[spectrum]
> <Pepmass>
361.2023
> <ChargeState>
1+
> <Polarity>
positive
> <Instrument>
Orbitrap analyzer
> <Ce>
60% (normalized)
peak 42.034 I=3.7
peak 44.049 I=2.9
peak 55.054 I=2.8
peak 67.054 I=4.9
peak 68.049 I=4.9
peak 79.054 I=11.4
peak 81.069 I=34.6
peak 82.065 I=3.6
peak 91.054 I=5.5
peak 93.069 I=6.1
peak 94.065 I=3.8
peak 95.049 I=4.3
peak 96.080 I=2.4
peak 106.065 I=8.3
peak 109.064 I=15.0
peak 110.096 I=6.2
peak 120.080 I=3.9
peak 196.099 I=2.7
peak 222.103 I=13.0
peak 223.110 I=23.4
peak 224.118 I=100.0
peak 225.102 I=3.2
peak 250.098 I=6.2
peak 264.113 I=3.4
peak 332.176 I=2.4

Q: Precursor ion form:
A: [M+H]+
Q: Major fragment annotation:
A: 250.098 C15H12N3O+, 224.118 C14H14N3+, 222.103 C14H12N3+, 110.096 C7H12N+, 109.064 C7H9O+, 106.065 C7H8N+, 81.069 C6H9+, 79.054 C6H7+
Q: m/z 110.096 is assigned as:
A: C7H12N+
Q: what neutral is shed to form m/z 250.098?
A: C7H13N
Q: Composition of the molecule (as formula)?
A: C22H24N4O
Q: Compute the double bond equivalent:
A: 13
Q: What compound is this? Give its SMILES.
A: Cc1cccn2cc(-c3ccc(NC(=O)C4CC45CCNCC5)cc3)nc12
